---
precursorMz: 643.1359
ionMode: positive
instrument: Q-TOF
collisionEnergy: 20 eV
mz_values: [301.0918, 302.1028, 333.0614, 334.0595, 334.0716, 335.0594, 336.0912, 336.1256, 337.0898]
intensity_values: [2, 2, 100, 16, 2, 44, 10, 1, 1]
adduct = [2M+Na]+
formula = C14H15ClN2O4
